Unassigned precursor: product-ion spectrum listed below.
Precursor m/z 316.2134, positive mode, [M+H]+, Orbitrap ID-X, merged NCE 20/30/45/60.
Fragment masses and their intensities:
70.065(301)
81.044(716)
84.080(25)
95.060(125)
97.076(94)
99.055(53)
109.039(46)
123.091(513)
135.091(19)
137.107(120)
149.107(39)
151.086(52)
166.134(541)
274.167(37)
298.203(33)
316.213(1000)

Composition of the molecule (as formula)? C17H25N5O
Elucidated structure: CC(C)n1ccc(CC(=O)N2CCCC(c3ccnn3C)C2)n1
